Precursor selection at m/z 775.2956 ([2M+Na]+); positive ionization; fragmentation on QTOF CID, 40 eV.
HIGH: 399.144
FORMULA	C21H20N4O3
FRAGMENTS	399.144 C21H20N4NaO3+
